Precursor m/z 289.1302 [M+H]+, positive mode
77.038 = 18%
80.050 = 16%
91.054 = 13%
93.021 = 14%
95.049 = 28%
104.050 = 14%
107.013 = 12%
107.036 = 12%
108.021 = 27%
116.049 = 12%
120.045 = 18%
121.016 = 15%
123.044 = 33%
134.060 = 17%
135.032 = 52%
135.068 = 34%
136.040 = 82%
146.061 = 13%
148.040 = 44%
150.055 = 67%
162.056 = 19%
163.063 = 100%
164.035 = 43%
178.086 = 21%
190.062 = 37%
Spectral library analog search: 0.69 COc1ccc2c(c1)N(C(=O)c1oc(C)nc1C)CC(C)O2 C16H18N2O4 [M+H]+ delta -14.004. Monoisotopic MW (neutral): 288.1222. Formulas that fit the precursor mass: C14H16N4O3 (+2.4 ppm), C8H17N8O2P (+6.0 ppm), C9H22F2N4S2 (-8.6 ppm); 29 CHNOPSFCl formulas within 10 ppm. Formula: C14H16N4O3. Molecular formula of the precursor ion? C14H17N4O3+. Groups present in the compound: amide; methoxy; benzene ring. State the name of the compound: 6-methoxy-2-methyl-4-(1-methyl-1H-1,2,3-triazole-5-carbonyl)-3,4-dihydro-2H-1,4-benzoxazine. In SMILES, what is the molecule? n1ncc(C(=O)N2CC(C)Oc3ccc(OC)cc32)n1C. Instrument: Bruker timsTOF Pro 2. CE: 60 eV. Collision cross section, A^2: 165.1.
